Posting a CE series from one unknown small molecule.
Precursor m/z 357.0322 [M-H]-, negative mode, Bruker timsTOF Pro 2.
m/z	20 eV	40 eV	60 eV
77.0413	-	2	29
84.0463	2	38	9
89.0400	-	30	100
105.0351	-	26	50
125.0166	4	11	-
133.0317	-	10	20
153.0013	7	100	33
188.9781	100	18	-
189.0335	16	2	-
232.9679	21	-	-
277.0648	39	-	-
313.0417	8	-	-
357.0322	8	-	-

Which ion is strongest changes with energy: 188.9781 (C7H6ClO2S-) at the low end, 89.0400 (C7H5-) at the high end.
FRAGMENTS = 277.0648 C13H13N2O3S-, 232.9679 C8H6ClO4S-, 189.0335 C6H9N2O3S-, 188.9781 C7H6ClO2S-, 153.0013 C7H5O2S-, 125.0166 C7H6Cl-, 105.0351 C7H5O-, 89.0400 C7H5-
FORMULA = C14H15ClN2O5S
SMILES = c1(C)c(Cl)cc(S(=O)(=O)Nc2c(C)noc2CC)cc1C(=O)O
NAME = 3-chloro-5-[(5-ethyl-3-methyl-1,2-oxazol-4-yl)sulfamoyl]-2-methylbenzoic acid
